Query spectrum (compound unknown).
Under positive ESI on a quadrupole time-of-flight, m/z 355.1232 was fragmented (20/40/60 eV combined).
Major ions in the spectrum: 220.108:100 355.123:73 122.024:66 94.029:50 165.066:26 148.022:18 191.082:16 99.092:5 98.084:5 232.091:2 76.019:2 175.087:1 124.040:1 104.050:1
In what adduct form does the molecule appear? [M+H]+. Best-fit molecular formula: C18H18N4O2S. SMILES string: O=C(c1cncc(O)c1)N1CCN(Cc2nc3ccccc3s2)CC1. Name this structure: 5-{4-[(1,3-benzothiazol-2-yl)methyl]piperazine-1-carbonyl}pyridin-3-ol.
